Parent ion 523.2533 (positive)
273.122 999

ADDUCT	[2M+Na]+
FORMULA	C13H18N2O3
FRAGMENTS	273.122 C13H18N2NaO3+
INSTRUMENT	Bruker timsTOF Pro 2
COLLISION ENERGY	stepped 20/40/60 eV
CCS	226.3
